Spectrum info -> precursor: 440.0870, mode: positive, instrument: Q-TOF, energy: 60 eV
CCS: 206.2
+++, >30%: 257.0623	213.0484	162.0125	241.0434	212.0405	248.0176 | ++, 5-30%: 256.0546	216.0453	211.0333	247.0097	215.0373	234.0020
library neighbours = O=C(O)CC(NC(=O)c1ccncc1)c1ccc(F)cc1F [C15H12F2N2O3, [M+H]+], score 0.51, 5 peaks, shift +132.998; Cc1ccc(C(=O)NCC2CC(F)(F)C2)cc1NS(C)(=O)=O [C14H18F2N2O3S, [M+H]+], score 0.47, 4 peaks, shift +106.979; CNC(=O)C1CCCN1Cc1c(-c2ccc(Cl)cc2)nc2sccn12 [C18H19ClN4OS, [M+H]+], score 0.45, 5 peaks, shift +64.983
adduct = [M+H]+
formula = C19H22ClN3O3S2
fragments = 241.0434 C13H9N2OS+; 213.0484 C12H9N2S+; 162.0125 C7H4N3S+
smiles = Cc1nn(-c2ccccc2Cl)c2sc(C(=O)NC(C)(C)CCS(C)(=O)=O)cc12
